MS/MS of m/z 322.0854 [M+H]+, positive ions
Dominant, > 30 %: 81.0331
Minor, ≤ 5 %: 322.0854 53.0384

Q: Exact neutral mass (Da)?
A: 321.0783
Q: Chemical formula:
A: C14H15N3O4S
Q: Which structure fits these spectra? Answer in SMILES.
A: O=C(c1cnccn1)N1CCC(S(=O)(=O)Cc2ccco2)C1
Q: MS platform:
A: Orbitrap ID-X
Q: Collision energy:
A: NCE 20%
